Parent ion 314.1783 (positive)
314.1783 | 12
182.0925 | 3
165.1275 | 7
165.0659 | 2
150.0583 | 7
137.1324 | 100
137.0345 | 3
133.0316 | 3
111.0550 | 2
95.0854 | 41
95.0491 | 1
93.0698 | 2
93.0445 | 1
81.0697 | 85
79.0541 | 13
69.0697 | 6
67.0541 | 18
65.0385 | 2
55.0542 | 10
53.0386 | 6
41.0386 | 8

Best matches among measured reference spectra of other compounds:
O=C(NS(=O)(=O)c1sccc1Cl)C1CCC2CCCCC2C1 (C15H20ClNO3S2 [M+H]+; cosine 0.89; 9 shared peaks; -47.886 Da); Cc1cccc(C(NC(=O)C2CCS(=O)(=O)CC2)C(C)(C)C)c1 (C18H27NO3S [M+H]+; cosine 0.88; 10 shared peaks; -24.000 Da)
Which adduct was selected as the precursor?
[M+H]+
Neutral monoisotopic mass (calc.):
313.1712
Which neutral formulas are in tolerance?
C16H27NO3S (-0.5 ppm), C14H21F2N5O (-1.3 ppm), C13H28FNO4S (-4.1 ppm); 12 CHNOPSFCl formulas within 5 ppm
Give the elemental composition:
C16H27NO3S
Key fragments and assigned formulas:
137.1324 C10H17+; 95.0854 C7H11+; 81.0697 C6H9+; 79.0541 C6H7+; 67.0541 C5H7+
Predicted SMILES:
O=C(NC1CCS(=O)(=O)CC1)C1CCC2CCCCC2C1
MS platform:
Orbitrap ID-X, MSn scans merged into one pseudo-MS2
Energy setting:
NCE 20/30/40/60 merged
